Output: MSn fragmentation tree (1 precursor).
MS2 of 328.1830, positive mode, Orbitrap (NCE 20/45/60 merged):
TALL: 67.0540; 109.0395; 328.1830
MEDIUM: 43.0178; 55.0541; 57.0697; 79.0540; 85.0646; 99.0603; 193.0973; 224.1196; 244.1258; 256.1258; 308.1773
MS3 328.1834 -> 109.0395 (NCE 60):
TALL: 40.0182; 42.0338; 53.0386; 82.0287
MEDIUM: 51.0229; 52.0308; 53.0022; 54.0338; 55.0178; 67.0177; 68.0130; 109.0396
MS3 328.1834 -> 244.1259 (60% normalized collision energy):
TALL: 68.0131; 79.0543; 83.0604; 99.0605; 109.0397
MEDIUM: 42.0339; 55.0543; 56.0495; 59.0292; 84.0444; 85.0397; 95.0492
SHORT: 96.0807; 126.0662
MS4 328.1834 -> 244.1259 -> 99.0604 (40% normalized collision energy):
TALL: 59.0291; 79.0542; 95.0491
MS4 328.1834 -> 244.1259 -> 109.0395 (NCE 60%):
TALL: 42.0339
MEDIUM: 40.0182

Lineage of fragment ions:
C16H24F2N3O2+ -(C11H19F2NO)-> C5H5N2O+
C16H24F2N3O2+ -(C5H8O)-> C11H16F2N3O+ -(C5H8FN3O)-> C6H8F+
C16H24F2N3O2+ -(C5H8O)-> C11H16F2N3O+ -(C6H11F2N)-> C5H5N2O+
ADDUCT	[M+H]+
FORMULA	C16H23F2N3O2
SMILES	Cc1c(C(=O)NC2CCC(F)(F)CC2)cnn1C1CCOCC1
